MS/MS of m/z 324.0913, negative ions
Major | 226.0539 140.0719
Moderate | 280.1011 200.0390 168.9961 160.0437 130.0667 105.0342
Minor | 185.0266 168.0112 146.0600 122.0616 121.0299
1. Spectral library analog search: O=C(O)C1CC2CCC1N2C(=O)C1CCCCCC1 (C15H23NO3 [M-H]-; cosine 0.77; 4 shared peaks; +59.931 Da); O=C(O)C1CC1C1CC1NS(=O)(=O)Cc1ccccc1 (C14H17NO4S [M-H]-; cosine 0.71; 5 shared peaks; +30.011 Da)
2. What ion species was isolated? [M-H]-
3. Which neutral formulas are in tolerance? C15H19NO5S (+0.6 ppm), C15H17ClFN3O2 (-2.3 ppm), C13H16FN5O2S (-7.1 ppm), C11H10F3N9 (-7.8 ppm), C11H20F5NS2 (+8.7 ppm); 58 CHNOPSFCl formulas within 10 ppm
4. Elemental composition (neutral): C15H19NO5S
5. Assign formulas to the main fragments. 226.0539 C10H12NO3S-; 200.0390 C8H10NO3S-; 168.9961 C7H5O3S-; 160.0437 C6H10NO2S-; 140.0719 C7H10NO2-
6. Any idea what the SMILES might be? COCc1ccccc1S(=O)(=O)N1C2CCC1C(C(=O)O)C2
7. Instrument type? Bruker timsTOF Pro 2
8. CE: 40 eV
9. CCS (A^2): 179.2
